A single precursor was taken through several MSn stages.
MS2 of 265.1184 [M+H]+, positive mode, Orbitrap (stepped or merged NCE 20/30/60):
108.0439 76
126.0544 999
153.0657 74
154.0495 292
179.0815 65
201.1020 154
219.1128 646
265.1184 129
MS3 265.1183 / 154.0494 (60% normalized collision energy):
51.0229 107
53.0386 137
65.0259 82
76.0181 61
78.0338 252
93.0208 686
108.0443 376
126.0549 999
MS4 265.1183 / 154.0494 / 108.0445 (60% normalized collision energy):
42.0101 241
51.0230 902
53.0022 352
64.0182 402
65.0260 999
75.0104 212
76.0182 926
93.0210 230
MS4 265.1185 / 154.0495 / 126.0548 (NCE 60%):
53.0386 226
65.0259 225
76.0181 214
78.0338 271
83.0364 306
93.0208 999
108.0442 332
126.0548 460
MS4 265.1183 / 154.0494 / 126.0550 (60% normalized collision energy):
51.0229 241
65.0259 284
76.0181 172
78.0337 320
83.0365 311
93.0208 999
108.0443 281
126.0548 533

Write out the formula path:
C13H17N2O4+, minus C6H9NO gives C7H8NO3+, minus CH2O2 gives C6H6NO+
C13H17N2O4+, minus C6H9NO gives C7H8NO3+, minus CO gives C6H8NO2+
C13H17N2O4+, minus C6H9NO gives C7H8NO3+, minus CO gives C6H8NO2+
1. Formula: C13H16N2O4
2. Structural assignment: COc1ccnc(C(=O)NC(CC2CC2)C(=O)O)c1
